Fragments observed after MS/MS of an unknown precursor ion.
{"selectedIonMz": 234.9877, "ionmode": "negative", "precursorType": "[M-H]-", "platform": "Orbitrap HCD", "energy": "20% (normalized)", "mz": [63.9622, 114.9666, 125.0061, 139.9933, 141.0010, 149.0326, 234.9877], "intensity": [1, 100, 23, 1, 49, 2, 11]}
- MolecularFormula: C8H6F2O4S
- Which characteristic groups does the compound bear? carboxylic acid, benzene ring
- Top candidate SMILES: O=C(O)c1cccc(S(=O)(=O)C(F)F)c1
